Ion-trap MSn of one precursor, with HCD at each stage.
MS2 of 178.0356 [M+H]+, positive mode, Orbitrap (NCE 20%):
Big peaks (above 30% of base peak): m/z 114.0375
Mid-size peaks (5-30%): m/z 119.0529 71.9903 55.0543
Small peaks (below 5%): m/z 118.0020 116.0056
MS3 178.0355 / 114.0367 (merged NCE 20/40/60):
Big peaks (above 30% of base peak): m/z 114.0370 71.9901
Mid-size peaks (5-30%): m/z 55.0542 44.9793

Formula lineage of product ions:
C6H12NOS2+, minus CH4OS gives C5H8NS+
Question: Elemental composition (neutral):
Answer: C6H11NOS2
Question: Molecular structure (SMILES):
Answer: C[S+]([O-])CCCCN=C=S
Question: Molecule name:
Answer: 4-Methylsulfinylbutyl isothiocyanate
